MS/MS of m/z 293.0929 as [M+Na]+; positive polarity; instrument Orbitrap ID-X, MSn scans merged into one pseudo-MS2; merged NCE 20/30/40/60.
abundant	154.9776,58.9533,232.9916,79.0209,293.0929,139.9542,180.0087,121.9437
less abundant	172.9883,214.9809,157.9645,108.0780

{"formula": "C12H18N2O3S", "smiles": "Cc1nc(C)c(C(=O)NC(C)(C(=O)O)C(C)C)s1", "name": "2-[(2,4-dimethyl-1,3-thiazol-5-yl)formamido]-2,3-dimethylbutanoic acid"}
